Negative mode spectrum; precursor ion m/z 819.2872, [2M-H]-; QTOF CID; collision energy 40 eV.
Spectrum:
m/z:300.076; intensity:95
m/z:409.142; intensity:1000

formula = C18H18F4N6O
